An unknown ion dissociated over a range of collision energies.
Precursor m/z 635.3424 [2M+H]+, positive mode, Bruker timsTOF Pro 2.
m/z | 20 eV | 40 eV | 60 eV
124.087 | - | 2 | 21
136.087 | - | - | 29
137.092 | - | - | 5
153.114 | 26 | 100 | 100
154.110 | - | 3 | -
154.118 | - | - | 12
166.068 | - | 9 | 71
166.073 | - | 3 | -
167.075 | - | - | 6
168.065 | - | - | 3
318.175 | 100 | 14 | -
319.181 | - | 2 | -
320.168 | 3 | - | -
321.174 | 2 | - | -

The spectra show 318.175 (C16H24N5S+) as the strongest signal at low energy, with 153.114 (C7H13N4+) taking its place at high energy.
{"formula": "C16H23N5S", "smiles": "CCc1nc2c(s1)C(NCc1nnc3n1CCCC3)CCC2"}
